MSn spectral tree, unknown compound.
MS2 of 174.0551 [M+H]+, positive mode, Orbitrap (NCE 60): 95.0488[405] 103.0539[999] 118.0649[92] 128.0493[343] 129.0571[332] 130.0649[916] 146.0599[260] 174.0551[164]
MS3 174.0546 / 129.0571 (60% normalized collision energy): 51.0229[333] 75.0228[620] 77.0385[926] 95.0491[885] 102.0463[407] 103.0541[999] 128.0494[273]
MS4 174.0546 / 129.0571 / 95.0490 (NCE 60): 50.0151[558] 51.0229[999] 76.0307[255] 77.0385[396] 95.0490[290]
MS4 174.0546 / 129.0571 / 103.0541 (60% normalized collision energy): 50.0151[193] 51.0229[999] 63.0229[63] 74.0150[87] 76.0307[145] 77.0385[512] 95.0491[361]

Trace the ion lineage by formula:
C10H8NO2+, minus CHO2 gives C9H7N+, minus CN gives C8H7+
- So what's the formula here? C10H7NO2
- Best-matching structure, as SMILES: O=C(O)c1ccc2cnccc2c1
- Compound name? Isoquinoline-6-carboxylic acid
